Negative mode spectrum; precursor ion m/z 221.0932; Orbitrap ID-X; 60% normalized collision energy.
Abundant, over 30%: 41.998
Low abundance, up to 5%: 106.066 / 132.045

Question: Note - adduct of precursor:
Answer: [M-H]-
Question: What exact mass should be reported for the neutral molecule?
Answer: 222.1004
Question: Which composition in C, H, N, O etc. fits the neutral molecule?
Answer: C11H14N2O3
Question: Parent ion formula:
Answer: C11H13N2O3-
Question: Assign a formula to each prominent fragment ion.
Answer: 41.998 CNO-
Question: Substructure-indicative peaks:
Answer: 41.998 = cyanate
Question: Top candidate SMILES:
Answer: Cc1ccc(NC(=O)N(C)C)c(C(=O)O)c1
